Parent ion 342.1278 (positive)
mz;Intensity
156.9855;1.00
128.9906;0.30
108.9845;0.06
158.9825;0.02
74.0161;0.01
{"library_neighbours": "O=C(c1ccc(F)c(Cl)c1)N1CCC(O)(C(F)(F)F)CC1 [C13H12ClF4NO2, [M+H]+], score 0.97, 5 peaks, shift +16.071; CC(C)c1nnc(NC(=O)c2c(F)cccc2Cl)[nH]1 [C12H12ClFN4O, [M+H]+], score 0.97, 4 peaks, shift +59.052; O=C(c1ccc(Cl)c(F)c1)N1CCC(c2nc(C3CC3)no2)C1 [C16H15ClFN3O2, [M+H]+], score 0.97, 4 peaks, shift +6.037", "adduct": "[M+H]+", "formula": "C17H21ClFNO3", "groups": "amide, benzene ring, piperidine, aryl fluoride, aryl chloride", "smiles": "O=C(c1c(F)cccc1Cl)N1CCC(OCC2CCCO2)CC1", "instrument": "Bruker timsTOF Pro 2", "collision_energy": "60 eV", "ccs": "170.0"}
